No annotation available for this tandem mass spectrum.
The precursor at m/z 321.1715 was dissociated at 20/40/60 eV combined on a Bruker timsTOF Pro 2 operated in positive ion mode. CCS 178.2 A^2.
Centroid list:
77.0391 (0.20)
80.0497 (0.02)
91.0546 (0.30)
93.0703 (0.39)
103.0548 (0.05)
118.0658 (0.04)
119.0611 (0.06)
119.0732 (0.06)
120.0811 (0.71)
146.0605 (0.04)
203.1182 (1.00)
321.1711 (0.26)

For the [M+H]+ case the neutral comes to 321.1715 - 1.0073 = 320.1642 Da.
Accurate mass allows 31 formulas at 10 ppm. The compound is C19H20N4O (+1.6 ppm, 12 rings plus double bonds).
Fragment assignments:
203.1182 C12H15N2O+, loss of C7H6N2
120.0811 C8H10N+, loss of C11H11N3O
119.0732 C8H9N+, loss of C11H12N3O
119.0611 C7H7N2+, loss of C12H14N2O
93.0703 C7H9+, loss of C12H12N4O
91.0546 C7H7+, loss of C12H14N4O; benzyl/tropylium
77.0391 C6H5+, loss of C13H16N4O; phenyl
Substructure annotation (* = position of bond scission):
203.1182 *Cc1ccc(CNC(=O)NCC=C)cc1
120.0811 *Cc1ccc(CN*)cc1
119.0732 *Cc1ccc(CN*)cc1
119.0611 *n1cnc2ccccc21
Assigned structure C=CCNC(=O)NCc1ccc(Cn2cnc3ccccc32)cc1; molecular formula C19H20N4O.
